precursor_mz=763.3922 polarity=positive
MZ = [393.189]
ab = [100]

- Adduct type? [2M+Na]+
- What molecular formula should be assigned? C20H26N4O3
- MS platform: Bruker timsTOF Pro 2
- Energy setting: 20 eV
- CCS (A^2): 282.7
